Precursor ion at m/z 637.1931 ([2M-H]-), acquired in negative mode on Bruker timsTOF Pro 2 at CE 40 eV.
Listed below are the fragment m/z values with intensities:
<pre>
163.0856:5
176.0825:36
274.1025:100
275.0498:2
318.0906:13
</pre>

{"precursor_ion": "C30H33N6O6S2-", "formula": "C15H17N3O3S", "rdbe": "9", "groups": "carboxylic acid; methoxy; tertiary amine; thiophene; pyrimidine", "smiles": "COCc1ncc2c(n1)CCN(Cc1ccsc1C(=O)O)C2", "name": "3-{[2-(methoxymethyl)-5H,6H,7H,8H-pyrido[4,3-d]pyrimidin-6-yl]methyl}thiophene-2-carboxylic acid"}
